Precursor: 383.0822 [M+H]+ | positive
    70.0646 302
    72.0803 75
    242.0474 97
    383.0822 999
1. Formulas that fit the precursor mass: C21H13F3N2S (-0.6 ppm), C17H19ClN2O4S (-1.3 ppm), C15H13ClF2N6O2 (-1.9 ppm), C9H21Cl2FN6O3S (-2.0 ppm); 94 CHNOPSFCl formulas within 5 ppm
2. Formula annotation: C17H19ClN2O4S
3. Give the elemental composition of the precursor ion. C17H20ClN2O4S+
4. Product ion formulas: 242.0474 C10H12NO4S+; 72.0803 C4H10N+; 70.0646 C4H8N+
5. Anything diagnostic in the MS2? 70.0646 = pyrrolinium (proline/pyrrolidine immonium)
6. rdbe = 9
7. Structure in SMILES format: Cc1ccc(Cl)cc1NC(=O)c1cc(S(=O)(=O)N2CCCC2)c(C)o1
8. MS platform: Orbitrap ID-X
9. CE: NCE 20
